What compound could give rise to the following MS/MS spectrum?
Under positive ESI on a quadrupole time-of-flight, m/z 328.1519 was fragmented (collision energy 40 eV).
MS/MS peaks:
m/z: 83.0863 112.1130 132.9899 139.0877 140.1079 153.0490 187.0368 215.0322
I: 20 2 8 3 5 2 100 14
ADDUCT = [M+H]+
FORMULA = C15H25N3OS2
SMILES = Cc1nnc(SC(C(=O)N(C)C2CCCCC2)C(C)C)s1
